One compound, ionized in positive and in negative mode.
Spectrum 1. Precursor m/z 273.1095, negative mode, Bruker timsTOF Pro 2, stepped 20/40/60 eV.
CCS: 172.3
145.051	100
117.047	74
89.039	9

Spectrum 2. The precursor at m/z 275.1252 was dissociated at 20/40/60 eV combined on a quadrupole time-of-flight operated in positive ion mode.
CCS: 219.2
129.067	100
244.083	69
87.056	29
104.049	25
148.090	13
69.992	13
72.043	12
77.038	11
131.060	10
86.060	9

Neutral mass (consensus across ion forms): 274.1168 from 273.1095 as [M-H]-; 274.1179 from 275.1252 as [M+H]+
What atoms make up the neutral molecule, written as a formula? C12H14N6O2. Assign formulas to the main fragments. from the [M+H]+ precursor, 244.083 C11H10N5O2+, 129.067 C5H9N2O2+, 87.056 C3H7N2O+, 72.043 C3H6NO+, 69.992 C2NO2+. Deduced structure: CNC(=O)NC(=O)CCn1nnc(-c2ccccc2)n1.
